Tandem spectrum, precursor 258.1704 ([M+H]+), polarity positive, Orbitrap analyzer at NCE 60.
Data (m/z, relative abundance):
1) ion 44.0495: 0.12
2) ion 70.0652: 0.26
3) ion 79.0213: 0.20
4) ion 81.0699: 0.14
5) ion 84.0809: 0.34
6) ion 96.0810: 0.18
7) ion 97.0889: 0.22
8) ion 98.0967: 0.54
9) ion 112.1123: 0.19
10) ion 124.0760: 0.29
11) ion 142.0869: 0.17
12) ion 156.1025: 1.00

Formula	C13H23NO4
Smiles	COC(=O)C1(C)CCCN(C(=O)OC(C)(C)C)C1
